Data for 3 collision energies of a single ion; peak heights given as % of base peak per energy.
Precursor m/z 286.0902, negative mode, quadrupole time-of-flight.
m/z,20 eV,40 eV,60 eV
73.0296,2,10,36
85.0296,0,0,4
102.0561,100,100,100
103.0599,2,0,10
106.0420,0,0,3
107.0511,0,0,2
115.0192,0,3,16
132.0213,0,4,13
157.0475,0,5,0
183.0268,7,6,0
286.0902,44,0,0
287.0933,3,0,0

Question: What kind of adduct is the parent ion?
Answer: [M-H]-
Question: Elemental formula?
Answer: C13H15F2NO4
Question: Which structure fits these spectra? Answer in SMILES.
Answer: c1cc(CC(=O)NCC(C)C(=O)O)ccc1OC(F)F
Question: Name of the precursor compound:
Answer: 3-{2-[4-(difluoromethoxy)phenyl]acetamido}-2-methylpropanoic acid
